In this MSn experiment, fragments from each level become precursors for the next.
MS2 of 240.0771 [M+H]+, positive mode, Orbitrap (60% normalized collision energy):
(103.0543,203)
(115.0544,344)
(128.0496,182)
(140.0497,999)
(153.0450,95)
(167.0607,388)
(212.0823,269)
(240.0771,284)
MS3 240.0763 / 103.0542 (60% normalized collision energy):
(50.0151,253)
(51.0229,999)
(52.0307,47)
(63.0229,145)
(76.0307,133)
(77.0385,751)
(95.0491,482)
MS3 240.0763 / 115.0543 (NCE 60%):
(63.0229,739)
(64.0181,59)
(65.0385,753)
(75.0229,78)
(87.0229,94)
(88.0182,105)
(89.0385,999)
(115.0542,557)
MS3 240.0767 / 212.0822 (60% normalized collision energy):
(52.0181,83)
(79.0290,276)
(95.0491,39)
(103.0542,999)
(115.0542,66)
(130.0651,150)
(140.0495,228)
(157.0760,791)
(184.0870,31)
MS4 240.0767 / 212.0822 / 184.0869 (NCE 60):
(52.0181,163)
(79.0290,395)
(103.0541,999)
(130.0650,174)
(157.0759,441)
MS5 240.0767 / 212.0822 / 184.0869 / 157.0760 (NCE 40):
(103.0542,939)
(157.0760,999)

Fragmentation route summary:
C13H10N3O2+, minus CO gives C12H10N3O+, minus CO gives C11H10N3+, minus CHN gives C10H9N2+
{"formula": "C13H9N3O2", "smiles": "O=C(O)c1cnn2c(-c3ccccc3)ccnc12"}
